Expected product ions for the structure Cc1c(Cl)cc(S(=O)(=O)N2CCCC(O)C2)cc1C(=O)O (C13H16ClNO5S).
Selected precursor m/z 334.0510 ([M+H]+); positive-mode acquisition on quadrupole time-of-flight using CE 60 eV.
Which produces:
77.039 100 C6H5+
82.065 2 C5H8N+
84.080 3 C5H10N+
113.016 23 C6H6Cl+
134.038 3
141.010 4 C7H6ClO+
169.006 10 C8H6ClO2+
